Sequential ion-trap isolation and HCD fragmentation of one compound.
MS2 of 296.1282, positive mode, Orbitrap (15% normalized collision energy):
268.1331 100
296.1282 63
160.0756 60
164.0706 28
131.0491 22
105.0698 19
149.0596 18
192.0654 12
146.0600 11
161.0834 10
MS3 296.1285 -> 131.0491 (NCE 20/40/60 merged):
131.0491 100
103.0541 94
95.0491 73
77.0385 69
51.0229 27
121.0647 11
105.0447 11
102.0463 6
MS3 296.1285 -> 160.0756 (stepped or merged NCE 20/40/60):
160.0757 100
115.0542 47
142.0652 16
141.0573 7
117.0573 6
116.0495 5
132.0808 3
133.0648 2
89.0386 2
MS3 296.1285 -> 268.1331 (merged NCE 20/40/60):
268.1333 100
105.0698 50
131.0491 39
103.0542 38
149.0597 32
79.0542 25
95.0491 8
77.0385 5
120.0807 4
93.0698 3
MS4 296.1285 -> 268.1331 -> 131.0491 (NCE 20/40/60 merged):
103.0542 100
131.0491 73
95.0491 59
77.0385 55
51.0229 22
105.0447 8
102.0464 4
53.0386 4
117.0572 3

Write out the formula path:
C18H18NO3+ -(C9H11NO2)-> C9H7O+
C18H18NO3+ -(C8H8O2)-> C10H10NO+
C18H18NO3+ -(CO)-> C17H18NO2+ -(C8H11NO)-> C9H7O+
ADDUCT: [M+H]+
FORMULA: C18H17NO3
SMILES: O=C(O)c1ccc(CCNC(=O)C2Cc3ccccc32)cc1
